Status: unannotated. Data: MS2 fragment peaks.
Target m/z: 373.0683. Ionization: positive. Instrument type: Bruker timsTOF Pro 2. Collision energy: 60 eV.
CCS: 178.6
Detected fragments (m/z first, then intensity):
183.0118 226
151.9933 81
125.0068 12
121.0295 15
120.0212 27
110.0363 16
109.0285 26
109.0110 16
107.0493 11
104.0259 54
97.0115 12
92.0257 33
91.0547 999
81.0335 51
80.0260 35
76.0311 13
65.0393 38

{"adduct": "[M+H]+", "formula": "C18H16N2O3S2", "smiles": "CS(=O)(=O)c1ccccc1C(=O)N=c1sccn1Cc1ccccc1", "name": "N-(3-benzyl-2,3-dihydro-1,3-thiazol-2-ylidene)-2-methanesulfonylbenzamide"}
